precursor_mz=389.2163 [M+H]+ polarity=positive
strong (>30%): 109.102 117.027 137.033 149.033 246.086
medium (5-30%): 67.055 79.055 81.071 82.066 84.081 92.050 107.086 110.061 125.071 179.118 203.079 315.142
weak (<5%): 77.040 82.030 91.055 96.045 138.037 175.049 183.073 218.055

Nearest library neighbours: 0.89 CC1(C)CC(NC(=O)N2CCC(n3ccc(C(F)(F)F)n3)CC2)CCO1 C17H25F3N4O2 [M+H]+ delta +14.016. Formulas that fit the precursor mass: C18H27F3N4O2 (+1.1 ppm), C17H32ClF3N2O2 (-3.7 ppm), C15H34ClFN4O2S (+3.9 ppm), C10H29FN10O3S (-9.9 ppm); 70 CHNOPSFCl formulas within 10 ppm. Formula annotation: C18H27F3N4O2. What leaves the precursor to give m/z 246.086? C8H17NO. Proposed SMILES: CC1(C)CC(NC(=O)N2CCC(n3ccc(C(F)(F)F)n3)CC2)C(C)(C)O1. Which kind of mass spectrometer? Bruker timsTOF Pro 2. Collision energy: 60 eV. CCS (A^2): 184.0.
